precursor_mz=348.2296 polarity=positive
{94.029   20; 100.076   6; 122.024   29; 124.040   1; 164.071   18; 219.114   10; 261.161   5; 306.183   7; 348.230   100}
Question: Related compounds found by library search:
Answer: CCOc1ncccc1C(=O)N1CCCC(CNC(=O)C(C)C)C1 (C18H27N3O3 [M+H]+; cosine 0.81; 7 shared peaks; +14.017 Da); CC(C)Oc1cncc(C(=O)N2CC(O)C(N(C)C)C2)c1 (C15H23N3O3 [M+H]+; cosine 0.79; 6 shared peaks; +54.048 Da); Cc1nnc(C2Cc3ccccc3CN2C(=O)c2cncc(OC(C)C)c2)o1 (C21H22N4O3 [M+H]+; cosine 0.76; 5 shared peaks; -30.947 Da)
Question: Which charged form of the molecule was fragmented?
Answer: [M+H]+
Question: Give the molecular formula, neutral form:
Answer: C19H29N3O3
Question: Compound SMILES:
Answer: CC(C)Oc1cncc(C(=O)N2CCCC(CN3CCOCC3)C2)c1
Question: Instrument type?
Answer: Bruker timsTOF Pro 2
Question: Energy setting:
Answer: 20/40/60 eV combined
